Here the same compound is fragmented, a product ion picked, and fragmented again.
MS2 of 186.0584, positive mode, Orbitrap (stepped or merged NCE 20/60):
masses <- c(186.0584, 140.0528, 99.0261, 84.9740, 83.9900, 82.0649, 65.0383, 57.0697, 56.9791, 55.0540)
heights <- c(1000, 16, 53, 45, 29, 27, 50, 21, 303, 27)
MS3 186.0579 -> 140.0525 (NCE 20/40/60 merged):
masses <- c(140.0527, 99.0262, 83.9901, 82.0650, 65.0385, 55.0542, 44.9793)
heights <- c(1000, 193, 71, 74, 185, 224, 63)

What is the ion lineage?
C8H12NO2S+ -(CH2O2)-> C7H10NS+
Adduct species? [M+H]+. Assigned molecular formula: C8H11NO2S. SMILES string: CC(C)Cc1nc(C(=O)O)cs1. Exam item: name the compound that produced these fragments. 2-(2-methylpropyl)-1,3-thiazole-4-carboxylic acid.
